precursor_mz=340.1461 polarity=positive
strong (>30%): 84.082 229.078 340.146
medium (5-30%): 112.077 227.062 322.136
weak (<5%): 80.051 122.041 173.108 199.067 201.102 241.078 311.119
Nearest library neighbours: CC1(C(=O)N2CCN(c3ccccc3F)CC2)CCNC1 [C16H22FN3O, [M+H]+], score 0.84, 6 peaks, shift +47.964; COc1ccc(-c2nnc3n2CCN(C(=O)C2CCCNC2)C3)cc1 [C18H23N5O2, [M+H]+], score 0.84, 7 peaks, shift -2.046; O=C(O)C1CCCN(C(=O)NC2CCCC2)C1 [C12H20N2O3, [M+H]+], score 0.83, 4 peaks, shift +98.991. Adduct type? [M+H]+. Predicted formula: C19H18FN3O2. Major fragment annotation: 229.078 C13H10FN2O+, 112.077 C6H10NO+, 84.082 C5H10N+. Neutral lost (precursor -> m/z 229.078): C6H9NO. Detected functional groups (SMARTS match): amide; secondary amine; benzene ring; piperidine; aryl fluoride. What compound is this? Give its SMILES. O=C(Nc1ccc2nc(-c3ccc(F)cc3)oc2c1)C1CCCNC1. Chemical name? N-[2-(4-fluorophenyl)-1,3-benzoxazol-6-yl]piperidine-3-carboxamide. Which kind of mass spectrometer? Bruker timsTOF Pro 2. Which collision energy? 20/40/60 eV combined. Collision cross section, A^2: 191.8.
